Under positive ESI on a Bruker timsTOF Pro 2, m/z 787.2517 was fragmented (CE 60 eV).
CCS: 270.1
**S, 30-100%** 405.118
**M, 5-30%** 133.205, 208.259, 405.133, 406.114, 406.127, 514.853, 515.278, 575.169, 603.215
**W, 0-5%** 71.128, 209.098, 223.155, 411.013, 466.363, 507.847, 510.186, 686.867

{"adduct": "[2M+Na]+", "formula": "C19H19ClN6O", "smiles": "Cc1cc(NC(=O)c2nc(N3CCCC3)ncc2Cl)n(-c2ccccc2)n1", "name": "5-chloro-N-(3-methyl-1-phenyl-1H-pyrazol-5-yl)-2-(pyrrolidin-1-yl)pyrimidine-4-carboxamide"}
